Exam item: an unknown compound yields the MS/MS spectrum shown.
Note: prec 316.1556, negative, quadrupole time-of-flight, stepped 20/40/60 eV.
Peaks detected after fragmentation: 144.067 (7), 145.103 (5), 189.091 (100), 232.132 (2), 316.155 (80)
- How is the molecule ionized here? [M-H]-
- So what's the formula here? C18H23NO4
- What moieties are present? carboxylic acid, amide, benzene ring, morpholine
- Molecular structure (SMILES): O=C(CC1CCCc2ccccc21)N1CCOC(CC(=O)O)C1
